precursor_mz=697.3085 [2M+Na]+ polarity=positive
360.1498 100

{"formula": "C17H21F2N3O2", "precursor_ion": "C34H42F4N6NaO4+", "instrument": "Bruker timsTOF Pro 2", "collision_energy": "20 eV", "ccs": "261.4"}
